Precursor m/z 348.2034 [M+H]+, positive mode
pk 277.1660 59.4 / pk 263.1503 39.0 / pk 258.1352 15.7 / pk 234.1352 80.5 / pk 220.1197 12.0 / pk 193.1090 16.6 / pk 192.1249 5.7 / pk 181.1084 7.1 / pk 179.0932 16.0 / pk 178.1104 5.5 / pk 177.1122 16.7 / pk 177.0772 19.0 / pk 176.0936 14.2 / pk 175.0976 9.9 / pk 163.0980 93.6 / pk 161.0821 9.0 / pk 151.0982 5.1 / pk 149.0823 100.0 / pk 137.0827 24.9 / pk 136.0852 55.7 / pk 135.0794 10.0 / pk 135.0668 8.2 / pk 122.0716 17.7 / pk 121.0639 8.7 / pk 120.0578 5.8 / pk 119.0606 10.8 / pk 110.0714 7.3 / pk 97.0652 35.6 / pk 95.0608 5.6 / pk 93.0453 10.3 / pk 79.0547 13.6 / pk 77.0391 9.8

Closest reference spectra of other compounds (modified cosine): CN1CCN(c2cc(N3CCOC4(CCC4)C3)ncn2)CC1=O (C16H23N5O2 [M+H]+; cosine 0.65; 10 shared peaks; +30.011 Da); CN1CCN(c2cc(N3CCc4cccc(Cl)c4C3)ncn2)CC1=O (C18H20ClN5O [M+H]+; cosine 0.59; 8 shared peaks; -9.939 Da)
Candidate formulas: C17H25N5O3 (+1.1 ppm), C17H33NO2S2 (+2.5 ppm), C16H30ClN3O3 (-4.2 ppm), C16H29NO7 (+5.0 ppm), C15H22FN9 (-6.0 ppm); 22 CHNOPSFCl formulas within 10 ppm
What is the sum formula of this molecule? C17H25N5O3
Main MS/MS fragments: 234.1352 C11H16N5O+, 163.0980 C8H11N4+, 149.0823 C7H9N4+
How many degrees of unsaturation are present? 8
Tentative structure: CN1CCN(c2cc(N3CCOC4(CCCOC4)C3)ncn2)CC1=O
Assigned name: 4-(6-{1,8-dioxa-4-azaspiro[5.5]undecan-4-yl}pyrimidin-4-yl)-1-methylpiperazin-2-one
Instrument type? Bruker timsTOF Pro 2
CE: 60 eV
Collision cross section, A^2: 186.5
